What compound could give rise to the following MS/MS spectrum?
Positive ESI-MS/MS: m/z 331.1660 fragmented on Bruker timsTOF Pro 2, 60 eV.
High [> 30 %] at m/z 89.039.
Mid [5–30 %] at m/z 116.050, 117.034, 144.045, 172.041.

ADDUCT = [M+H]+
FORMULA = C18H22N2O4
SMILES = CC(C)CC(CNC(=O)c1cccc(-c2cnco2)c1)CC(=O)O
NAME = (3S)-5-methyl-3-({[3-(1,3-oxazol-5-yl)phenyl]formamido}methyl)hexanoic acid
